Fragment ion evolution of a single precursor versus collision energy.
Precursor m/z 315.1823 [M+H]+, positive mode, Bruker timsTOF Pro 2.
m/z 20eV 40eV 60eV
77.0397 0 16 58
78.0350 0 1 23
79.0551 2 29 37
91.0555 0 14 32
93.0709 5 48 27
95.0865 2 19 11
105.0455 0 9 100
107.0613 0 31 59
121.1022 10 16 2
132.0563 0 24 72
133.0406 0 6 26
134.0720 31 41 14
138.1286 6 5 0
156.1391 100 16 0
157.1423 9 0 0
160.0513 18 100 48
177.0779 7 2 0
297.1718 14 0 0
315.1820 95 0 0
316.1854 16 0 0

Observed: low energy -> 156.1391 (C9H18NO+) base peak; high energy -> 105.0455 (C6H5N2+) base peak.
Give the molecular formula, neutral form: C17H22N4O2
Name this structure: 3-({5-oxaspiro[3.5]nonan-6-yl}methyl)-1-{pyrazolo[1,5-a]pyridin-3-yl}urea
Molecular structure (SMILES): c1ccn2ncc(NC(=O)NCC3CCCC4(CCC4)O3)c2c1
